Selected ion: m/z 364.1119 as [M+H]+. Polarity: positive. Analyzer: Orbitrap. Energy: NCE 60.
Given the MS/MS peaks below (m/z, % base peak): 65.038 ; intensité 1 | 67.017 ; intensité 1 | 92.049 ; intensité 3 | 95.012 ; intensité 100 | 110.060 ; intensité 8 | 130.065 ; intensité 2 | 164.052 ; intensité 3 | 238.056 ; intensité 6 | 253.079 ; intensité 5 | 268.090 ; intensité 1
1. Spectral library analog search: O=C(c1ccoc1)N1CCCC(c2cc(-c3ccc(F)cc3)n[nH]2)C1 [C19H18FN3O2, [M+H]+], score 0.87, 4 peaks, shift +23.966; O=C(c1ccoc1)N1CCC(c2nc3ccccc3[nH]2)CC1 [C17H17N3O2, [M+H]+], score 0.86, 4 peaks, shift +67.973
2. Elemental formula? C20H17N3O2S
3. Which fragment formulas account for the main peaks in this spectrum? 253.079 C15H13N2S+; 238.056 C14H10N2S+; 95.012 C5H3O2+
4. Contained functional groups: amide; benzene ring; pyridine; furan; thiazole
5. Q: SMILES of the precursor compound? CCc1ccc2nc(N(Cc3ccccn3)C(=O)c3ccco3)sc2c1
